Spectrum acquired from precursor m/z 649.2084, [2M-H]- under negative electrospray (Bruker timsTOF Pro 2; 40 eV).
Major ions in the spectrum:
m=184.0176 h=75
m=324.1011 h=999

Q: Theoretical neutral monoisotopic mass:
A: 325.1081
Q: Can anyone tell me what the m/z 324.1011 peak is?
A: C16H19ClNO4-
Q: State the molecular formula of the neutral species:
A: C16H20ClNO4
Q: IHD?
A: 7
Q: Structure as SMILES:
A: COc1cc(C(=O)NCC2(C(=O)O)CCCCC2)ccc1Cl
